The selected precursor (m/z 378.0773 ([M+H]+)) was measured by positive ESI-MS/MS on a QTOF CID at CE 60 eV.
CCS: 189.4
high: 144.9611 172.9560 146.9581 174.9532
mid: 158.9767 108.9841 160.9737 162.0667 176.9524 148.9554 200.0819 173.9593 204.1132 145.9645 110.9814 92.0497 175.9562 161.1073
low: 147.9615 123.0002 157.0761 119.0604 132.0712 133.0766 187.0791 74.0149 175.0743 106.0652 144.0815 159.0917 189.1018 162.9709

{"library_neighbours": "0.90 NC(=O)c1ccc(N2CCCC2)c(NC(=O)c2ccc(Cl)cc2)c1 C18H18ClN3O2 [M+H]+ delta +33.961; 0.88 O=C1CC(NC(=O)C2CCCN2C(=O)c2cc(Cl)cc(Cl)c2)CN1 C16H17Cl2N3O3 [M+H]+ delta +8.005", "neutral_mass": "377.0698", "formula": "C18H17Cl2N3O2", "precursor_ion": "C18H18Cl2N3O2+", "fragments": "200.0819 C11H10N3O+; 172.9560 C7H3Cl2O+; 162.0667 C8H8N3O+; 144.9611 C6H3Cl2+; 108.9841 C6H2Cl+", "rdbe": "11", "groups": "amide, aniline nitrogen, benzene ring, pyrrolidine, aryl chloride", "smiles": "c1(Cl)ccc(Cl)cc1C(=O)Nc1cc(C(N)=O)ccc1N1CCCC1"}
